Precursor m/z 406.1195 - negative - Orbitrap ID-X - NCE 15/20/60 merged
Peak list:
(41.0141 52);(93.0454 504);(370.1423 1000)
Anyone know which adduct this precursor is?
[M+Cl]-
Possible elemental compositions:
C17H26NO6P (+0.9 ppm), C10H26N7O4PS (-1.0 ppm), C19H22ClN5O (-3.2 ppm); 40 CHNOPSFCl formulas within 5 ppm
Best-fit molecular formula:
C19H22ClN5O
Main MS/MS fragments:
370.1423 C19H21ClN5O-, 93.0454 C5H5N2-, 41.0141 CHN2-
Please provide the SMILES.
N#CNC(=NCCCCCCOc1ccc(Cl)cc1)Nc1ccncc1
